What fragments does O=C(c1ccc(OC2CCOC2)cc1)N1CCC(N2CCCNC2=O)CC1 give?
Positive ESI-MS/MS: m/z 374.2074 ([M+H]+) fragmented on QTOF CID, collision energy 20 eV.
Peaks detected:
Peak m/z	Abund	Ion
121.029	0.11	C7H5O2+
166.134	0.23	C9H16N3+
191.071	1.00	C11H11O3+
374.208	0.70	C20H28N3O4+
